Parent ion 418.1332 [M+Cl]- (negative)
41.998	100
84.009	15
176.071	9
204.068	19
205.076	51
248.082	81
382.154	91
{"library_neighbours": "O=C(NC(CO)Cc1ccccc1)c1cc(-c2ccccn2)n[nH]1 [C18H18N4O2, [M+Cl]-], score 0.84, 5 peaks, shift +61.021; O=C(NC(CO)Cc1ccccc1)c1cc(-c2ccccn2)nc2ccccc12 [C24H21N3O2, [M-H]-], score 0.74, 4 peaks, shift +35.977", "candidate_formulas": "C11H20F3N9O3 (-0.8 ppm), C24H21N3O2 (+1.1 ppm), C19H24F3N3S (-1.3 ppm), C14H30N3O5PS (-1.5 ppm), C14H27F5NO3P (-2.8 ppm); 41 CHNOPSFCl formulas within 5 ppm", "formula": "C24H21N3O2", "fragments": "248.082 C15H10N3O-, 84.009 C3H2NO2-, 41.998 CNO-", "diagnostic_ions": "41.998 = cyanate", "smiles": "O=C(NC(CO)Cc1ccccc1)c1cc(-c2ccncc2)nc2ccccc12", "instrument": "Orbitrap ID-X, MSn scans merged into one pseudo-MS2", "collision_energy": "stepped or merged NCE 15/20/40/60"}
